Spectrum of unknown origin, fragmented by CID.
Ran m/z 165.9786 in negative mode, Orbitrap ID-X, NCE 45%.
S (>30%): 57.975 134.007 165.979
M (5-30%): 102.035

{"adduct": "[M-H]-", "neutral_mass": "166.9863", "precursor_ion": "C7H4NS2-", "formula": "C7H5NS2", "class": "Benzothiazoles", "groups": "thiol, benzene ring, thiazole", "smiles": "Sc1nc2ccccc2s1", "name": "2-mercaptobenzothiazole"}
